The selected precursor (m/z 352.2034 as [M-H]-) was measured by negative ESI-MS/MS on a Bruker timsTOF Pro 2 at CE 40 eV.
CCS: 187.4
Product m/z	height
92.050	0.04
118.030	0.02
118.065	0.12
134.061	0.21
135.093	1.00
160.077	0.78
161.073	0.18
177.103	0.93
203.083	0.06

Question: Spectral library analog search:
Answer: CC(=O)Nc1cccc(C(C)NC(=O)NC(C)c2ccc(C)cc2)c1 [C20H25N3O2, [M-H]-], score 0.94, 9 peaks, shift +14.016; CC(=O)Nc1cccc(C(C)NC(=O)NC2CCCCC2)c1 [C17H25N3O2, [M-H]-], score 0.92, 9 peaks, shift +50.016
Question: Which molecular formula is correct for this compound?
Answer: C21H27N3O2
Question: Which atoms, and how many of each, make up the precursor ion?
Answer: C21H26N3O2-
Question: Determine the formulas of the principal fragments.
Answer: 203.083 C11H11N2O2-, 177.103 C10H13N2O-, 161.073 C9H9N2O-, 160.077 C10H10NO-, 135.093 C8H11N2-, 134.061 C8H8NO-, 118.065 C8H8N-, 92.050 C6H6N-
Question: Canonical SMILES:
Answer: CC(NC(=O)NC(C)c1cc(C)ccc1C)c1cccc(NC(C)=O)c1
